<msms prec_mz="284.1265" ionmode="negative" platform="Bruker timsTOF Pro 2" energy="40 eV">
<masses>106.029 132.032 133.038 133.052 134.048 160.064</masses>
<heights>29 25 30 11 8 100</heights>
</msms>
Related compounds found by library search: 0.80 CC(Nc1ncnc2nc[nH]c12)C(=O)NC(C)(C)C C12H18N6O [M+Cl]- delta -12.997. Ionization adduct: [M-H]-. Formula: C13H15N7O. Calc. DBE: 10. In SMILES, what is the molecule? Cn1cccc1C(=O)NCCNc1ncc2[nH]ncc2n1.
